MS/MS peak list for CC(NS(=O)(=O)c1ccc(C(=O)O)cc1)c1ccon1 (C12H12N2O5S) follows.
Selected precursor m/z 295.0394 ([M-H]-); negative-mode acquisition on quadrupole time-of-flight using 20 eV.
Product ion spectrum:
295.039;31
251.049;100
226.018;7
209.039;6
182.028;29
156.012;7
141.001;13
139.994;15
